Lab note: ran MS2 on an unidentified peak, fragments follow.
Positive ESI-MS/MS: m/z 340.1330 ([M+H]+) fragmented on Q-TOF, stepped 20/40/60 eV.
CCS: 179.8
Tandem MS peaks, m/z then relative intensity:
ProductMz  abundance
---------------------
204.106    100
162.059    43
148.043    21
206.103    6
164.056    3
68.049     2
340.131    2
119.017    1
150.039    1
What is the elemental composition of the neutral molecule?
C15H21N3O4S
Structure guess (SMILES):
c1occc1-c1noc(CN(CCCC)C2CCS(=O)(=O)C2)n1
